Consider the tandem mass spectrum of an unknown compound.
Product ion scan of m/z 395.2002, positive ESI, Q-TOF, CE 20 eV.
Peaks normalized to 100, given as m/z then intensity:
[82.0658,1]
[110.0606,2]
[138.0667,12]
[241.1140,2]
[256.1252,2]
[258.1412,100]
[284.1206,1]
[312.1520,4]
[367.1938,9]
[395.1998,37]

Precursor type [M+H]+; M(neutral) = 395.2002 - 1.0073 = 394.1929 Da.
Entry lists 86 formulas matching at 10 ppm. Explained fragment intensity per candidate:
C18H24F2N6O2 +0.1 ppm, 100%
C12H26N8O7 +1.2 ppm, 100%
C21H23FN6O +3.0 ppm, 100%
Candidates C21H23FN6O and C12H26N8O7 explain the spectrum equally; C21H23FN6O is correct (+3.0 ppm, RDBE 13).
How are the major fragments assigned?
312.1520 C18H19FN3O+, loss of C3H5N3
258.1412 C15H17FN3+, loss of C6H7N3O
138.0667 C6H8N3O+, loss of C15H16FN3
Everything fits Fc1ccc(-c2ccnc(C3CCN(C(=O)CCCc4c[nH]nn4)CC3)n2)cc1, a C21H23FN6O molecule.
